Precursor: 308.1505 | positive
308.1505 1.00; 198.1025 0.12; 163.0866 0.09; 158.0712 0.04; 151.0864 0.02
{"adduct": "[M+H]+", "formula": "C17H17N5O", "rdbe": "12", "smiles": "Cc1ccc(=O)n(CC2CN(c3cnc4ccccc4n3)C2)n1", "instrument": "Orbitrap ID-X", "collision_energy": "NCE 20%"}
